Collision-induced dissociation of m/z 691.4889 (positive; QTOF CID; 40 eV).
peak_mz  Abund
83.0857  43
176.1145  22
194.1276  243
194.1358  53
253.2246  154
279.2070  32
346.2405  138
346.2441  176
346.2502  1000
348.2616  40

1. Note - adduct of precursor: [2M+H]+
2. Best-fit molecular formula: C20H31N3O2
3. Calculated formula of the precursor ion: C40H63N6O4+
4. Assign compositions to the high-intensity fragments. 346.2502 C20H32N3O2+; 194.1276 C10H16N3O+; 83.0857 C6H11+
5. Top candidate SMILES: CC(C)C1CCC(C(=O)N2CCC(NC(=O)c3ccc[nH]3)CC2)CC1
